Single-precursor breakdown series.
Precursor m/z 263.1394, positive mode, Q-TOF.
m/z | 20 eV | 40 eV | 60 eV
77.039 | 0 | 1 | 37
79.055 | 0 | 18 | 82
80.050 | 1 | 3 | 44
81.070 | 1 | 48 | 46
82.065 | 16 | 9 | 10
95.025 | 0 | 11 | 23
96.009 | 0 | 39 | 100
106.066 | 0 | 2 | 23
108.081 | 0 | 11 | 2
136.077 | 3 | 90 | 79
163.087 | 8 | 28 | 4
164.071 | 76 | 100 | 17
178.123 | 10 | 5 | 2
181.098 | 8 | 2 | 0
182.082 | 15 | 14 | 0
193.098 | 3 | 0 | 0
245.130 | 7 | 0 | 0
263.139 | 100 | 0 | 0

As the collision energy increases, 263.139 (C14H19N2O3+) gives way to 96.009 (C4H2NO2+) as the dominant ion.
Adduct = [M+H]+
Formula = C14H18N2O3
Smiles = C1C2COCC1N2C(=O)c1coc(C2CCCC2)n1
Name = 6-(2-cyclopentyl-1,3-oxazole-4-carbonyl)-3-oxa-6-azabicyclo[3.1.1]heptane
